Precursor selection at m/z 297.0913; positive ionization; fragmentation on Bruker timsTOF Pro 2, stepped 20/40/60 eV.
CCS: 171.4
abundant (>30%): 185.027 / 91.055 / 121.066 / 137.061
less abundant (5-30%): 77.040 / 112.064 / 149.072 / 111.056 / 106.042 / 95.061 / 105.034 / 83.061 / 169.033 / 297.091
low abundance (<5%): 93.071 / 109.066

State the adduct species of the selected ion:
[M+H]+
What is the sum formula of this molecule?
C13H16N2O4S
2D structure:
c1oncc1CCNS(=O)(=O)c1ccc(OC)c(C)c1
